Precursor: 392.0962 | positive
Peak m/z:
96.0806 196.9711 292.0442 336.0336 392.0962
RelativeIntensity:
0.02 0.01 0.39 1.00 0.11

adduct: [M+H]+
neutral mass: 391.0895
formula: C18H22BrN3O2
fragments: 336.0336 C14H15BrN3O2+; 292.0442 C13H15BrN3+
smiles: CC(C)(C)OC(=O)N1C2CCC(C2)C1c1nc2ccc(Br)cc2[nH]1
instrument: Orbitrap ID-X
collision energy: NCE 15
